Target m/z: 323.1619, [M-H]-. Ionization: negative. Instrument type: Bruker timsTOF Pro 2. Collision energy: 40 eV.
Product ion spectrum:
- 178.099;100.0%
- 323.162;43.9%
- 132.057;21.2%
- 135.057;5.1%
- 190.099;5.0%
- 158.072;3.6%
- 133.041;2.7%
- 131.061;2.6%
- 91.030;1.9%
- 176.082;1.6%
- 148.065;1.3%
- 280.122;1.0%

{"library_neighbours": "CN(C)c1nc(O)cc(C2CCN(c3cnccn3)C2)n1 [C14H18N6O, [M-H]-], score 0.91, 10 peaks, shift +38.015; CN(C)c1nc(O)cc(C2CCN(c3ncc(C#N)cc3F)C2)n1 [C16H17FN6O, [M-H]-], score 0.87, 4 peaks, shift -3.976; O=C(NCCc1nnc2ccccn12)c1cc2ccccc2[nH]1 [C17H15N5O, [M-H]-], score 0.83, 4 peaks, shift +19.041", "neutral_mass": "324.1699", "formula": "C17H20N6O", "precursor_ion": "C17H19N6O-", "fragments": "190.099 C10H12N3O-, 178.099 C9H12N3O-, 158.072 C9H8N3-, 135.057 C7H7N2O-, 132.057 C7H6N3-", "smiles": "Cc1nc(N2CCC(c3cc(O)nc(N(C)C)n3)C2)ccc1C#N"}
